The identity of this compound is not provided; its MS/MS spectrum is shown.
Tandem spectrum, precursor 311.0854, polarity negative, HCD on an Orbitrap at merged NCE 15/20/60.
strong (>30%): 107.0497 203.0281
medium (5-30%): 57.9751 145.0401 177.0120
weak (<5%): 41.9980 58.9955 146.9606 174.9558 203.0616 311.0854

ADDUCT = [M-H]-
FORMULA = C17H16N2O2S
SMILES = c1cc(C)cc(OCCSc2nc(=O)c3ccccc3[nH]2)c1
